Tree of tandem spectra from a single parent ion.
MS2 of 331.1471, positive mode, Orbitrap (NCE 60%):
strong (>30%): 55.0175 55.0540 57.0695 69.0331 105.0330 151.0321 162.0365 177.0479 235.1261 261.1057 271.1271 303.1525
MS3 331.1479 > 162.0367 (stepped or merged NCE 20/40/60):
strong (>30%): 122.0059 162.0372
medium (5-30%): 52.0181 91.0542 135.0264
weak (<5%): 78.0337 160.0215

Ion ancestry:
C18H23N2O2S+ -(C9H15NO2)-> C9H8NS+
Give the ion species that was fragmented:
[M+H-H2O]+
Q: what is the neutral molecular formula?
C18H24N2O3S
Putative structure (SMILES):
CC(C)(C)C1CCc2c(sc(NC(=O)CCCC(=O)O)c2C#N)C1
